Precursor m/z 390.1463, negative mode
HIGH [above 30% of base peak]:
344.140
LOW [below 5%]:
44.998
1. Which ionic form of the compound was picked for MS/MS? [M+HCOO]-
2. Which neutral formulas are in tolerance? C21H19N3O2 (+1.1 ppm), C16H22F3N3S (-1.6 ppm), C16H20ClN7 (+3.6 ppm), C16H19F4N3O (+4.8 ppm), C13H23F4N3OS (-4.9 ppm); 31 CHNOPSFCl formulas within 5 ppm
3. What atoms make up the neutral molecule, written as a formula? C21H19N3O2
4. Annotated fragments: 344.140 C21H18N3O2-
5. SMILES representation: Cn1cc(CCNC(=O)c2cc(=O)[nH]c3ccccc23)c2ccccc21
6. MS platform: Orbitrap ID-X
7. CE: 15% (normalized)
